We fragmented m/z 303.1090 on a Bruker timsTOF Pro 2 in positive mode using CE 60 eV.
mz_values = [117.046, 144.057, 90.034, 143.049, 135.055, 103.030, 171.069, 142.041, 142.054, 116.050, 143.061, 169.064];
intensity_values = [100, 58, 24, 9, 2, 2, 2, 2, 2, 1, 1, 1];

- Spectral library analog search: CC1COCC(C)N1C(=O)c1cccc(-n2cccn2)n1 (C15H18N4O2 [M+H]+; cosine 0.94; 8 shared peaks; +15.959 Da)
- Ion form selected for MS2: [M+H]+
- Give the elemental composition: C14H14N4O4
- Give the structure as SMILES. O=C(NC1CCOC1C(=O)O)c1cccc(-n2cccn2)n1
